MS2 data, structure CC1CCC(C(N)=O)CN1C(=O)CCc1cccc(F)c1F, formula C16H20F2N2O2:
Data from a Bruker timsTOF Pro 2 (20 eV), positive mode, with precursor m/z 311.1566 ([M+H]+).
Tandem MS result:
strong (>30%): 294.130 [C16H18F2NO2+] 143.118 [C7H15N2O+] 311.157 [C16H21F2N2O2+] 126.092 [C7H12NO+] 266.136 [C15H18F2NO+]
medium (5-30%): 98.097 [C6H12N+] 141.052 [C8H7F2+]
Collision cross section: 162.8
